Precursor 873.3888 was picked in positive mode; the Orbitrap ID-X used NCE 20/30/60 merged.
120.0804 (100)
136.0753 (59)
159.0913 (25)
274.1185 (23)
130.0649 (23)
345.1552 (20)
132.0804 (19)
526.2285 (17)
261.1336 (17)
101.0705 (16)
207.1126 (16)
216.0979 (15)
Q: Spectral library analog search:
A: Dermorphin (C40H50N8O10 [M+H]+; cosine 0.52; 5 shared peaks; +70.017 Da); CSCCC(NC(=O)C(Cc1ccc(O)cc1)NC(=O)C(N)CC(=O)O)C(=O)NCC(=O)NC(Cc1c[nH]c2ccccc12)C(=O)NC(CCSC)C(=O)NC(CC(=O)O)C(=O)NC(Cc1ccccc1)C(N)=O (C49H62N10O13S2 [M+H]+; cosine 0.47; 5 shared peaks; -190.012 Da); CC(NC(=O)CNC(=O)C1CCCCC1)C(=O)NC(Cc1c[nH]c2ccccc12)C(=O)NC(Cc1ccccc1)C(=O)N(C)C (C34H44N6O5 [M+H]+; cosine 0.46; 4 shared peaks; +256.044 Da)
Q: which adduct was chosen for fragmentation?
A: [M+H]+
Q: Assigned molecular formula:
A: C42H52N10O11
Q: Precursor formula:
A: C42H53N10O11+
Q: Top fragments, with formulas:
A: 345.1552 C17H21N4O4+, 216.0979 C8H14N3O4+, 159.0913 C10H11N2+, 136.0753 C8H10NO+, 132.0804 C9H10N+, 130.0649 C9H8N+, 120.0804 C8H10N+, 101.0705 C4H9N2O+
Q: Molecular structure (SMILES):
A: CC(NC(=O)CN)C(=O)NC(CO)C(=O)NC(Cc1ccccc1)C(=O)NC(Cc1ccc(O)cc1)C(=O)NC(CO)C(=O)NC(Cc1c[nH]c2ccccc12)C(=O)NCC(N)=O
Q: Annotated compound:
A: Leucokinin VIII
